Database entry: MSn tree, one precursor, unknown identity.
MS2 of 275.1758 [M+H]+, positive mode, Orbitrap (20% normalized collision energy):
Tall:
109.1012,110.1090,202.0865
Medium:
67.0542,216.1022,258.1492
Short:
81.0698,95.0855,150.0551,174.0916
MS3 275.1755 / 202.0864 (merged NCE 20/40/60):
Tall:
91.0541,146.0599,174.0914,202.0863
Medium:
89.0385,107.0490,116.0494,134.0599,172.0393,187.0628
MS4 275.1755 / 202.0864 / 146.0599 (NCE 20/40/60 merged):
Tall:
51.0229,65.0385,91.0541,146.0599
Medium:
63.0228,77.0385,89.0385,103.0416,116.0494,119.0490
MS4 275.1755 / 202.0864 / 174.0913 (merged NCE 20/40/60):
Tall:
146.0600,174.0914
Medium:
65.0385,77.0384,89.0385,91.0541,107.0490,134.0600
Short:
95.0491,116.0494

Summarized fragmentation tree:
C16H23N2O2+, minus C4H11N gives C12H12NO2+, minus C3H4O gives C9H8NO+
C16H23N2O2+, minus C4H11N gives C12H12NO2+, minus CO gives C11H12NO+
- What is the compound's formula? C16H22N2O2
- Which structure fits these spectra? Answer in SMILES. COc1cc(OC2C(C)(C)C(N)C2(C)C)ccc1C#N
